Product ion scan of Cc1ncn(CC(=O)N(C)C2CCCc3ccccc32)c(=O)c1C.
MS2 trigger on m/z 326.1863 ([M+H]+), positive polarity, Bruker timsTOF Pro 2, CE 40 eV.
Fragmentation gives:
{"ms2": [[131.086, 999, "C10H11+"], [125.071, 637, "C6H9N2O+"], [91.055, 141, "C7H7+"], [196.109, 128, "C9H14N3O2+"], [143.086, 105, "C11H11+"], [137.071, 86, "C7H9N2O+"], [98.061, 68, "C5H8NO+"], [174.128, 62, "C12H16N+"], [129.070, 51, "C10H9+"], [128.062, 36, "C10H8+"], [165.066, 33, "C8H9N2O2+"], [116.062, 31, "C9H8+"]]}
CCS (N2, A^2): 183.5
